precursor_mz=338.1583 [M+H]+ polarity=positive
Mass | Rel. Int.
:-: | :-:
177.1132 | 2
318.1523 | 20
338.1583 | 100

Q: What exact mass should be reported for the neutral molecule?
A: 337.1514
Q: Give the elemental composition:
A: C16H18F3N5
Q: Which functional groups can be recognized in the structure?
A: pyridine; piperazine; pyrimidine; trifluoromethyl
Q: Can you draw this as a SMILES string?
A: Cc1ncnc(N2CCN(c3ccc(C(F)(F)F)nc3)CC2)c1C
Q: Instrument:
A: Orbitrap ID-X
Q: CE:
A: NCE 20%
